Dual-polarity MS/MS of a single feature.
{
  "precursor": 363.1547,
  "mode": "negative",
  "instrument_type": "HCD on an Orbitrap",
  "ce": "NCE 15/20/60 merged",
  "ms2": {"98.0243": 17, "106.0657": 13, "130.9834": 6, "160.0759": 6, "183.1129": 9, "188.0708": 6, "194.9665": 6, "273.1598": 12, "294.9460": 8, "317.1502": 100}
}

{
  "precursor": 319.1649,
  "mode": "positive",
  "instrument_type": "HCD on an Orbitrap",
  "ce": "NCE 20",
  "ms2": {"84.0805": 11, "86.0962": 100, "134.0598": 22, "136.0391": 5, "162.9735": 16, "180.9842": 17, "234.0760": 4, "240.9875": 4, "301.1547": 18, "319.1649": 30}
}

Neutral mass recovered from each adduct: 318.1565 from 363.1547 as [M+HCOO]-, 318.1576 from 319.1649 as [M+H]+.
{"formula": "C17H22N2O4", "fragments": "from the [M+H]+ precursor, 301.1547 C17H21N2O3+; 136.0391 C7H6NO2+; 134.0598 C8H8NO+; 86.0962 C5H12N+; 84.0805 C5H10N+", "smiles": "Cc1ccc(NC(=O)C2CC(=O)N(CC(C)C)C2)cc1C(=O)O"}
